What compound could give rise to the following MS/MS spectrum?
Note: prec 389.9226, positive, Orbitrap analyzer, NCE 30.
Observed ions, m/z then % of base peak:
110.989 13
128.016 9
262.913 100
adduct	[M+H]+
formula	C11H8IN3OS2
smiles	O=C(NC(=S)Nc1ccc(I)cn1)c1cccs1
